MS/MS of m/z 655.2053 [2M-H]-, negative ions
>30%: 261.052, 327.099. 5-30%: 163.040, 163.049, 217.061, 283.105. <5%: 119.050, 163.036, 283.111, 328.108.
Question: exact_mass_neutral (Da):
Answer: 328.1059
Question: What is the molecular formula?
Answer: C17H16N2O5
Question: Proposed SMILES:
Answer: Cn1c(=O)oc2cc(NC(=O)C3C4C=CC(C4)C3C(=O)O)ccc21
Question: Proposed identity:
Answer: 3-[(3-methyl-2-oxo-2,3-dihydro-1,3-benzoxazol-6-yl)carbamoyl]bicyclo[2.2.1]hept-5-ene-2-carboxylic acid
Question: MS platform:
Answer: Bruker timsTOF Pro 2
Question: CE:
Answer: 40 eV
Question: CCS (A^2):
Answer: 239.6
